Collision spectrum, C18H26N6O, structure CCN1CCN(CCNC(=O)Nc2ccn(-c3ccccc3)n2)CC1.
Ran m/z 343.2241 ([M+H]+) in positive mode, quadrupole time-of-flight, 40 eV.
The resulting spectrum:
+++ (>30%): 229.1093 [C12H13N4O+],186.0669 [C10H8N3O+]
++ (5-30%): 184.1455 [C9H18N3O+],160.0879 [C9H10N3+],141.1394 [C8H17N2+]
+ (<5%): 158.1658 [C8H20N3+],143.0608 [C9H7N2+],84.0810 [C5H10N+]
CCS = 190.6
